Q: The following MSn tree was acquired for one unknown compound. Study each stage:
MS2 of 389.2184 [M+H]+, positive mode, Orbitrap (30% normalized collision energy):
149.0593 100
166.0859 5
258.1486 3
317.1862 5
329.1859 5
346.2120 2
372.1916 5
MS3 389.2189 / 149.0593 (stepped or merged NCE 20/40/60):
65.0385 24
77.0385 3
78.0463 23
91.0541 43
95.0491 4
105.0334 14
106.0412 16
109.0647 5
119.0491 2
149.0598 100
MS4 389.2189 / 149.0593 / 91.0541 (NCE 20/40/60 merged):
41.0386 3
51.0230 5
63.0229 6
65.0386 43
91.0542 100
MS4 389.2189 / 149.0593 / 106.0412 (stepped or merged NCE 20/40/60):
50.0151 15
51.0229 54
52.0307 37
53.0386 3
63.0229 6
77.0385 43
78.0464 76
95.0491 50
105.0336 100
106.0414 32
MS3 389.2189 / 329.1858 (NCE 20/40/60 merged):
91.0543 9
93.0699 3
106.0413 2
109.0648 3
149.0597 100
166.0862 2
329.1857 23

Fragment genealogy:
C20H29N4O4+, minus C11H20N4O2 gives C9H9O2+, minus C2H2O2 gives C7H7+
C20H29N4O4+, minus C11H20N4O2 gives C9H9O2+, minus C2H3O gives C7H6O+
C20H29N4O4+, minus CH4N2O gives C19H25N2O3+
Formula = C20H28N4O4
Smiles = COc1cc(C)ccc1C(=O)N1CCC2(NC(=O)CCNC(N)=O)CCCC12
